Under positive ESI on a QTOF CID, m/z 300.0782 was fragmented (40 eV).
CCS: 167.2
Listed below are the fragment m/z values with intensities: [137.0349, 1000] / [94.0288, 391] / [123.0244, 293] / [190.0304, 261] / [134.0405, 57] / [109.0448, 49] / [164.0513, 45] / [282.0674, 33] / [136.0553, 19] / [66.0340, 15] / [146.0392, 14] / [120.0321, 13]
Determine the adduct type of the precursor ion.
[M+H]+
Formula, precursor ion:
C15H11FN3O3+
Precursor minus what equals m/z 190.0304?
C5H6N2O
Which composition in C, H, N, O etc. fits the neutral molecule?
C15H10FN3O3
Total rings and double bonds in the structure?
12
Which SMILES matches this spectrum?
O=C(Nc1ncccc1O)c1cc(-c2ccccc2F)on1
